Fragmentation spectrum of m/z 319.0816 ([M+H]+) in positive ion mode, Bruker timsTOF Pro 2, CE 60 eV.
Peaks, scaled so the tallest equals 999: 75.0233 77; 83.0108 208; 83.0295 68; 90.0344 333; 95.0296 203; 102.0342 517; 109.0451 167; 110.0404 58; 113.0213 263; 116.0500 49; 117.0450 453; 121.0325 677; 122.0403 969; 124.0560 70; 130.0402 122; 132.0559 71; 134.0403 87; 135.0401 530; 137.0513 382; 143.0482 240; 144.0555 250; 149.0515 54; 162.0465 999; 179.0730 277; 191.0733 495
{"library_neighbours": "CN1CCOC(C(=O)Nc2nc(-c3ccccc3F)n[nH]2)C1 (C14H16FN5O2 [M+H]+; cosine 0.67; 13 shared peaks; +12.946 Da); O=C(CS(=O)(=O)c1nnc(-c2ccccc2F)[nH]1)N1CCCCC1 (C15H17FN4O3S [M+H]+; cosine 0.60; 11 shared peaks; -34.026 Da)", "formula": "C12H10F4N4O2", "precursor_ion": "C12H11F4N4O2+", "fragments": "179.0730 C8H8FN4+; 162.0465 C8H5FN3+; 144.0555 C8H6N3+; 113.0213 C3H4F3O+; 83.0108 C2H2F3+", "diagnostic_ions": "109.0451 = fluorobenzyl", "smiles": "O=C(COCC(F)(F)F)Nc1nc(-c2ccccc2F)n[nH]1"}
